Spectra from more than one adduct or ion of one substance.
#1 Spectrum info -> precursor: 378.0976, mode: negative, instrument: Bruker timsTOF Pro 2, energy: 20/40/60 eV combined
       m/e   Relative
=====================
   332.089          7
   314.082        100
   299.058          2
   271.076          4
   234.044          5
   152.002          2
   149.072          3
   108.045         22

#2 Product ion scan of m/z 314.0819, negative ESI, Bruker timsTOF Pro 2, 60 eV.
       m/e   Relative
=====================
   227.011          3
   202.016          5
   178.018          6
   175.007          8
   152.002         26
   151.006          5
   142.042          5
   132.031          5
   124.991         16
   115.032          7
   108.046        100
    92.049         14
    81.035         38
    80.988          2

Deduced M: 333.0994 from 378.0976 as [M+HCOO]-; 333.0997 from 314.0819 as [M-H-H2O]-.
{"formula": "C15H16ClN5O2", "fragments": "from the [M-H-H2O]- precursor, 152.002 C6H3ClN3-; 124.991 C5H2ClN2-; 108.046 C6H6NO-; 92.049 C6H6N-; 81.035 C5H5O-", "smiles": "c1(Cl)ccc(N2CCCC(O)(Cc3nc(C)no3)C2)nc1C#N"}
